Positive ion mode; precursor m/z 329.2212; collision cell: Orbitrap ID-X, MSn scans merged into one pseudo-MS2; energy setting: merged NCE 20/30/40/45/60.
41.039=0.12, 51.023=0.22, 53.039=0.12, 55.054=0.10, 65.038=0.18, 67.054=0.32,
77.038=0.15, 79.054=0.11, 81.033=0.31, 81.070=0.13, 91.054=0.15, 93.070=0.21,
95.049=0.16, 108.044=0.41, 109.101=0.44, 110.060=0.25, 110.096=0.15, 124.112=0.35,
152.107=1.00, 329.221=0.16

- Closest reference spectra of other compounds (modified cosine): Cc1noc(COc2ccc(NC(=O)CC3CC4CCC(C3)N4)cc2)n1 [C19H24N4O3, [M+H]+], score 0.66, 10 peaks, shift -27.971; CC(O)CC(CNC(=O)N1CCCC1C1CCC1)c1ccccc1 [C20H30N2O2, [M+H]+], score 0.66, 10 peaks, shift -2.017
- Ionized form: [M+H]+
- Calculate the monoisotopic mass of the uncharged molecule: 328.2151
- What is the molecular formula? C20H28N2O2
- Note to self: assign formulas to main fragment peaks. 152.107 C9H14NO+; 124.112 C8H14N+; 110.060 C6H8NO+; 109.101 C8H13+; 108.044 C6H6NO+; 81.033 C5H5O+; 67.054 C5H7+; 51.023 C4H3+
- Report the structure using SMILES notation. C12CCC(CC(CC(=O)Nc3ccc(OC4CCCC4)cc3)C1)N2
